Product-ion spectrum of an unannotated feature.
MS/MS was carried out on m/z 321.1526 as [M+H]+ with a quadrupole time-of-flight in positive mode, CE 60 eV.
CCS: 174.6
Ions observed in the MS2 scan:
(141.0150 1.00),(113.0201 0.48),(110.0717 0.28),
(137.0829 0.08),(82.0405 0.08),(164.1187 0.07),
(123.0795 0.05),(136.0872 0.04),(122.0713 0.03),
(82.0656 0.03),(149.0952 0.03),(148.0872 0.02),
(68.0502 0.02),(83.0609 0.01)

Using [M+H]+, the arithmetic 321.1526 - 1.0073 gives 320.1453 Da for M.
formula_candidates=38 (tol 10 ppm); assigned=C16H18F2N4O; error=+1.4 ppm; rdbe=9
What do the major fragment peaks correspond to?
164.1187 C9H14N3+, loss of C7H5F2NO
141.0150 C7H3F2O+, loss of C9H16N4
136.0872 C7H10N3+, loss of C9H9F2NO
122.0713 C6H8N3+, loss of C10H11F2NO
113.0201 C6H3F2+, loss of C10H16N4O
110.0717 C5H8N3+, loss of C11H11F2NO
82.0405 C3H4N3+, loss of C13H15F2NO
It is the C16H18F2N4O compound drawn as CC(C)C(NC(=O)c1cc(F)ccc1F)c1nnc2n1CCC2.
